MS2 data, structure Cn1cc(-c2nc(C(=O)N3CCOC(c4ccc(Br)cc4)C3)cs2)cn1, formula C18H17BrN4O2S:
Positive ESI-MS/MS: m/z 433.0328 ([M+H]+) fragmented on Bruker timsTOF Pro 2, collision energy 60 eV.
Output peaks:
# 0-5%
108.056	116.062	132.056	144.081	145.089	191.039	210.034
# 5-30%
130.066	137.017
# 30-100%
120.056	164.028	192.023
